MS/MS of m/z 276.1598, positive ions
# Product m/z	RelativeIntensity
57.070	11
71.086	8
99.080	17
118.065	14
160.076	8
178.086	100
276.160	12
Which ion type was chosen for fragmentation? [M+H]+
So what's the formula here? C16H21NO3
Enter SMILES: CC(C)(C)CC(=O)N1CC(CC(=O)O)c2ccccc21
Instrument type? Orbitrap ID-X
Energy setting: 20% (normalized)
